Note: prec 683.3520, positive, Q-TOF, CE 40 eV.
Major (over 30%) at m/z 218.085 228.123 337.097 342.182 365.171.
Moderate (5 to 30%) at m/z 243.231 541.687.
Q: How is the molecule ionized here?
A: [2M+H]+
Q: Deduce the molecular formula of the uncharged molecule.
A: C19H23N3O3
Q: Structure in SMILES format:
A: C1(c2noc(CC)n2)CCCN1C(=O)c1cccc2c1OC(C)C2C
